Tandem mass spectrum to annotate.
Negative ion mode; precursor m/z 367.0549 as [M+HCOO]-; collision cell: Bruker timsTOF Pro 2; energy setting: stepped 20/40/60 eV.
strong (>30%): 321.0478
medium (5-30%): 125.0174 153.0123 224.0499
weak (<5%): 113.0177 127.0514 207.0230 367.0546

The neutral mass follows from [M+HCOO]- as 367.0549 - 44.9982 = 322.0567 Da.
Candidates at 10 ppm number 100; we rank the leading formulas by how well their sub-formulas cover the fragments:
C10H15N2O8P +0.3 ppm, 100%
C15H9F3N2O3 +0.5 ppm, 100%
C21H10N2S +0.7 ppm, 100%
C12H14Cl2F2N4 +1.1 ppm, 100%
C13H14N4O2S2 +2.7 ppm, 100%
Candidates C13H14N4O2S2 and C21H10N2S explain the spectrum equally; C13H14N4O2S2 is correct (+2.7 ppm, RDBE 9).
My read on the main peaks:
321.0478 C13H13N4O2S2-, loss of formic acid from the adduct (CH2O2)
224.0499 C9H10N3O2S-, loss of C5H5NO2S
153.0123 C6H5N2OS-, loss of C8H10N2O3S
127.0514 C5H7N2O2-, loss of C9H8N2O2S2
125.0174 C5H5N2S-, loss of C9H10N2O4S
113.0177 C4H5N2S-, loss of C10H10N2O4S
Candidate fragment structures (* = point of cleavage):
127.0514 *NC(=O)C1CC1C(=O)N*
Annotated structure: (1R,2R)-N1,N2-bis[(1,3-thiazol-4-yl)methyl]cyclopropane-1,2-dicarboxamide (C13H14N4O2S2), O=C(NCc1cscn1)C1CC1C(=O)NCc1cscn1
